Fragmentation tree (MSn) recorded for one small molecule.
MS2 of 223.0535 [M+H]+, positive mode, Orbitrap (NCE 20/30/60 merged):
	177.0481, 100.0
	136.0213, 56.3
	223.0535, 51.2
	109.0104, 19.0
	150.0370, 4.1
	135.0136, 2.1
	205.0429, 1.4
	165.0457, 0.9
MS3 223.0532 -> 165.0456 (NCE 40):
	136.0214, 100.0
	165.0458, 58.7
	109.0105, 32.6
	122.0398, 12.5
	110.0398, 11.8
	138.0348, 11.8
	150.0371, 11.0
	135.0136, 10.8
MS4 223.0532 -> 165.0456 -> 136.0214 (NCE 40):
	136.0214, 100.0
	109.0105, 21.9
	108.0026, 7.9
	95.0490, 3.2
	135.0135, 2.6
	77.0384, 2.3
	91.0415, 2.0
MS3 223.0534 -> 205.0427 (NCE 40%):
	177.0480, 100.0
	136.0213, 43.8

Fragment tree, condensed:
C10H11N2O2S+ -(H2O)-> C10H9N2OS+
1. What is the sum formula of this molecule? C10H10N2O2S
2. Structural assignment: CN(CC(=O)O)c1nc2ccccc2s1
